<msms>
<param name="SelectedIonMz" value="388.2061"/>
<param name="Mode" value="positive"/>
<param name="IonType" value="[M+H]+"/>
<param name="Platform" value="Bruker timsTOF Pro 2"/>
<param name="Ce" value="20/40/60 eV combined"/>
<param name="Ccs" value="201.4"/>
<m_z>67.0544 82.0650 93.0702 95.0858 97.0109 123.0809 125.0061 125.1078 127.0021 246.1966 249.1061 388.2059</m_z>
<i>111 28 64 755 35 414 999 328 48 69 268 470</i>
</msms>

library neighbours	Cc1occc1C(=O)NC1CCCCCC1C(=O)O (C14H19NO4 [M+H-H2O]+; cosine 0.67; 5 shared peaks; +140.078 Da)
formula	C21H29N3O2S
smiles	Cc1ccc(C(=O)N2CCN(C3CN(C(=O)C45CCCCC4C5)C3)CC2)s1
